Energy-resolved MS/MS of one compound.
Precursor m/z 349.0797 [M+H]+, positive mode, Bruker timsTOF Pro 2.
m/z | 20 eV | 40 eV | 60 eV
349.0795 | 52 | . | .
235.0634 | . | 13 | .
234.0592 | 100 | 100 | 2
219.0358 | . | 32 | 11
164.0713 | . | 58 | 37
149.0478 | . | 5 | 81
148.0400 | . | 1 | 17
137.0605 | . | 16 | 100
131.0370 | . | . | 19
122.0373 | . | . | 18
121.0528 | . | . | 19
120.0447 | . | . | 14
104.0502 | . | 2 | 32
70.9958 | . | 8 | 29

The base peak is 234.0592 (C12H12NO2S+) when the collision energy is low and 137.0605 (C8H9O2+) when it is high.
1. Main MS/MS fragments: 234.0592 C12H12NO2S+, 137.0605 C8H9O2+
2. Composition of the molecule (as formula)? C15H16N4O2S2
3. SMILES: COc1cccc(-c2nc(CSc3nnc(C)[nH]3)cs2)c1OC
